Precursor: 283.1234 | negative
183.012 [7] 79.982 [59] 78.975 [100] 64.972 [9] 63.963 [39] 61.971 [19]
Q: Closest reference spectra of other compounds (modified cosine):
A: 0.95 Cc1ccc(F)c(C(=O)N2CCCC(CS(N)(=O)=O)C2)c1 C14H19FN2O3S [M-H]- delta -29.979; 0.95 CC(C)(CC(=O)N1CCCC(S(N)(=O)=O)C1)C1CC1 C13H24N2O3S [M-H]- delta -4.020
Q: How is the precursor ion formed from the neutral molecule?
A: [M-H]-
Q: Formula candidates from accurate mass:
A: C12H20N4O2S (-0.1 ppm), C10H14F2N8 (-1.0 ppm), C13H26Cl2O2 (-1.1 ppm), C9H19ClF2N6 (-7.4 ppm), C12H17FN4O3 (+7.8 ppm); 26 CHNOPSFCl formulas within 10 ppm
Q: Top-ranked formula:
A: C12H20N4O2S
Q: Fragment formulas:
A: 79.982 H2NO2S-, 78.975 HNO2S-, 64.972 HO2S-, 63.963 O2S-, 61.971 NOS-
Q: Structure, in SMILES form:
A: Cc1cc(N2CCC(CS(N)(=O)=O)CC2)nc(C)n1
Q: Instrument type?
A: Bruker timsTOF Pro 2
Q: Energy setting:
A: 60 eV
Q: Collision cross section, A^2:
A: 177.4
